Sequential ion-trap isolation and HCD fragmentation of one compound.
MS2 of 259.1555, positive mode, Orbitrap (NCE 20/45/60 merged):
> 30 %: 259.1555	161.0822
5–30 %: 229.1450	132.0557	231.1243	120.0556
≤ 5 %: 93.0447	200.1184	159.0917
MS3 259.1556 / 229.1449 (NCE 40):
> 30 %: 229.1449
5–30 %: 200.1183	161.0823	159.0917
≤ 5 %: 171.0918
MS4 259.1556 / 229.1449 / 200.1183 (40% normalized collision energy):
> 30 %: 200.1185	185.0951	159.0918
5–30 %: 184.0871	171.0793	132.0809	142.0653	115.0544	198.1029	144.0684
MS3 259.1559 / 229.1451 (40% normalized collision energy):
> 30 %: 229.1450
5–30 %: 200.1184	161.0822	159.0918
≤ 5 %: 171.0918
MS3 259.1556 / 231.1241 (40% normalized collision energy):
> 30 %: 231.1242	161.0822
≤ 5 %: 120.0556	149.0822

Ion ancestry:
C14H19N4O+, minus CH2O gives C13H17N4+, minus CH3N gives C12H14N3+
C14H19N4O+, minus C2H4 gives C12H15N4O+
1. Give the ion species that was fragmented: [M+H]+
2. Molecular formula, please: C14H18N4O
3. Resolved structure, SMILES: Cc1nc(N2CCC3(CCO3)CC2)c2cc[nH]c2n1
